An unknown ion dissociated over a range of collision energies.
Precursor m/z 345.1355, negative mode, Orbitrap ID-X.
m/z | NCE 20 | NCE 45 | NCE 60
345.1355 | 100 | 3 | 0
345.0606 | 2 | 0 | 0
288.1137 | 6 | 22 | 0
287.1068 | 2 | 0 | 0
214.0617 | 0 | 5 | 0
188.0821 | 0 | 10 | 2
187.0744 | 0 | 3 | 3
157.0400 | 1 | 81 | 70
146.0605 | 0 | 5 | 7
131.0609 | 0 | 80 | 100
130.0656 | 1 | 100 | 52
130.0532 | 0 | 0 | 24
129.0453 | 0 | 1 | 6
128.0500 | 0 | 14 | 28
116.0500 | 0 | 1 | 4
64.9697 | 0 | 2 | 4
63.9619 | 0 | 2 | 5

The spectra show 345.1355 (C20H17N4O2-) as the strongest signal at low energy, with 131.0609 (C8H7N2-) taking its place at high energy.
{"adduct": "[M-H]-", "fragments": "288.1137 C18H14N3O-; 157.0400 C9H5N2O-; 131.0609 C8H7N2-; 130.0656 C9H8N-; 130.0532 C8H6N2-; 128.0500 C9H6N-", "formula": "C20H18N4O2", "smiles": "CNC(=O)c1cc2cc(NC(=O)Cc3c[nH]c4ccccc34)ccc2[nH]1"}
